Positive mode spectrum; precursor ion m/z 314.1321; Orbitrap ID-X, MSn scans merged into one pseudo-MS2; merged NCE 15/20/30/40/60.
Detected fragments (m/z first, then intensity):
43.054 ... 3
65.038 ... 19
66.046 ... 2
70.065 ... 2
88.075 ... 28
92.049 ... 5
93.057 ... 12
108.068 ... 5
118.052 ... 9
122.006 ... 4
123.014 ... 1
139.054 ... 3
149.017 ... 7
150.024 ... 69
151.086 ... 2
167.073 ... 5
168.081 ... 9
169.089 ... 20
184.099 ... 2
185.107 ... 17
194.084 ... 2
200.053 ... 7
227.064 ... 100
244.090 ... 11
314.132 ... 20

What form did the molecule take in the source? [M+H]+. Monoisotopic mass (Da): 313.1249. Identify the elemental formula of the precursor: C17H20N3OS+. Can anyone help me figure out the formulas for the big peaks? 227.064 C13H11N2S+, 150.024 C7H6N2S+, 88.075 C4H10NO+. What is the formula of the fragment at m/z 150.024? C7H6N2S+. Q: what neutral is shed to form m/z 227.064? C4H9NO. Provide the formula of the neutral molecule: C17H19N3OS. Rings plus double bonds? 10. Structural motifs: amide, aniline nitrogen, benzene ring. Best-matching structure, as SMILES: CC(C)C(=O)NC(=S)Nc1ccc(Nc2ccccc2)cc1.
